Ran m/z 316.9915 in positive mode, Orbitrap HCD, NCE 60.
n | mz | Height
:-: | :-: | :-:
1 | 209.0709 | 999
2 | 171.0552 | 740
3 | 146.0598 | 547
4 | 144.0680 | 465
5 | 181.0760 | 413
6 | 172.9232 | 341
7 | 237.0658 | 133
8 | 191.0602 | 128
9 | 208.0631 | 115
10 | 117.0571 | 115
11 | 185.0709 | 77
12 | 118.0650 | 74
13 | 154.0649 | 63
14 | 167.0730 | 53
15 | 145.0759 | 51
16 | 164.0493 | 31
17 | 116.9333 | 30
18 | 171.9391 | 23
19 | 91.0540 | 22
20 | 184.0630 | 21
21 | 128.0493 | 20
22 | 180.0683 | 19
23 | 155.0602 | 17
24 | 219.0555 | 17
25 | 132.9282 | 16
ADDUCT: [M+H]+
FORMULA: C14H9BrN2O2
SMILES: O=C(Nc1cccc2ncccc12)c1ccc(Br)o1
